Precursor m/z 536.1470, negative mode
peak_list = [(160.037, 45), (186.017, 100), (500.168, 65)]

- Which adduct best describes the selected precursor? [M+Cl]-
- Neutral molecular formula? C28H22F3N5O
- Product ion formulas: 186.017 C8H3F3NO-, 160.037 C7H5F3N-
- Structure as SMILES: Cc1ccc(C(=O)Nc2cccc(C(F)(F)F)c2)cc1-c1ccc2c(-c3cnn(C4CC4)c3)n[nH]c2c1
- Name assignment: FGFR1/DDR2 inhibitor 1
- MS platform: Orbitrap ID-X
- Collision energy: NCE 60
